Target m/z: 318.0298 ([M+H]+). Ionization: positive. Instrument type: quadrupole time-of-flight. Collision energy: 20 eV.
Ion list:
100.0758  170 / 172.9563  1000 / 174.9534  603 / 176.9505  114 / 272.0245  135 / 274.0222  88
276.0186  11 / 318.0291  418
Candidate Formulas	C13H13Cl2NO4 (+1.1 ppm), C11H15Cl2F2NOS (+1.8 ppm), C14H5F2N3O4 (-7.2 ppm); 74 CHNOPSFCl formulas within 10 ppm
Formula	C13H13Cl2NO4
Groups	carboxylic acid; amide; methoxy; benzene ring; pyrrolidine; aryl chloride
Smiles	Clc1c(Cl)cccc1C(=O)N1CCC(OC)(C(=O)O)C1
